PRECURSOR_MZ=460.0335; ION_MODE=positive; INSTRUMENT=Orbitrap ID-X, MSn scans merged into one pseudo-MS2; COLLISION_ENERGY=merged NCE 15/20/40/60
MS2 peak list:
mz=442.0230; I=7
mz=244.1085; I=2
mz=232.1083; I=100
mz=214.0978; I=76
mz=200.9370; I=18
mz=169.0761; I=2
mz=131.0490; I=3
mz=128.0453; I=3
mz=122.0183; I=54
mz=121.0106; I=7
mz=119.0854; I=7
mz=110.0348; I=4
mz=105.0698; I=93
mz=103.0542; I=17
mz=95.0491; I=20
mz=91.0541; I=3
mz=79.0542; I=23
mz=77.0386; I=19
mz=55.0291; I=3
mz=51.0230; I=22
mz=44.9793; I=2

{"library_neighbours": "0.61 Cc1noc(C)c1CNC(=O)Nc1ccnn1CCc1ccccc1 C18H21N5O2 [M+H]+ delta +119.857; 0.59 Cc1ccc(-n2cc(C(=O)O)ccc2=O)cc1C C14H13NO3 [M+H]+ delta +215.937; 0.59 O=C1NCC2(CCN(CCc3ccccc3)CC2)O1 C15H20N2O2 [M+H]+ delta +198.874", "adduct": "[M+H]+", "neutral_mass": "459.0252", "formula": "C20H18BrN3O3S", "precursor_ion": "C20H19BrN3O3S+", "diagnostic_ions": "91.0541 = benzyl/tropylium; 77.0386 = phenyl", "smiles": "O=C(CSc1ccc(Br)cc1)Nc1cn(CCc2ccccc2)nc1C(=O)O"}
